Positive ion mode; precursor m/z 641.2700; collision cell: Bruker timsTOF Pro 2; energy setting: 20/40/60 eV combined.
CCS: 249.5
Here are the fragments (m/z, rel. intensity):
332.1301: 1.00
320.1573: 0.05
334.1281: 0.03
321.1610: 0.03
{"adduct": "[2M+Na]+", "formula": "C16H23NO3S"}
